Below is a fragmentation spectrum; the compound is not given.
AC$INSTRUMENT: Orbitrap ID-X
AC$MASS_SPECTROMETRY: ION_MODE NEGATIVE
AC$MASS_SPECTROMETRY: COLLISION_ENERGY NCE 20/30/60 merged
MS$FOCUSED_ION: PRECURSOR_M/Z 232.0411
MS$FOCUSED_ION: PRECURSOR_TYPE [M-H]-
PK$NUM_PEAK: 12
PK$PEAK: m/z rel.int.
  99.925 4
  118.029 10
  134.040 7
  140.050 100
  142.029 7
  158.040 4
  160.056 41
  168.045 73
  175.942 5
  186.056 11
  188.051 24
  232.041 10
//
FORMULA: C12H8FNO3
SMILES: O=C(O)c1ccc(=O)n(-c2ccccc2F)c1
NAME: 1-(2-fluorophenyl)-6-oxo-1,6-dihydropyridine-3-carboxylic acid
